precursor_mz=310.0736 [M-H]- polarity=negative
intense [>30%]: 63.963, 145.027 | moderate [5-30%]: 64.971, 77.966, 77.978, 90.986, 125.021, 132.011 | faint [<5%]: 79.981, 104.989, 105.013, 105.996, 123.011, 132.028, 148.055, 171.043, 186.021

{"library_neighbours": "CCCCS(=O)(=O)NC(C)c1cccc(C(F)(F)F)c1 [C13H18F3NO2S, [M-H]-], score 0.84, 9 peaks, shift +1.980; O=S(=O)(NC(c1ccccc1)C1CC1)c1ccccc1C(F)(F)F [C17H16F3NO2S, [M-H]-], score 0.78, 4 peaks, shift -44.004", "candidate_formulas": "C9H17F4NO4S (-1.8 ppm), C12H16F3NO3S (+1.9 ppm), C8H15F2N7S2 (+3.3 ppm), C7H14F5N5OS (-9.8 ppm), C6H17Cl2F2N7O (-9.9 ppm); 54 CHNOPSFCl formulas within 10 ppm", "formula": "C12H16F3NO3S", "smiles": "COCCS(=O)(=O)NC(C)c1cccc(C(F)(F)F)c1", "instrument": "Bruker timsTOF Pro 2", "collision_energy": "60 eV", "ccs": "166.5"}
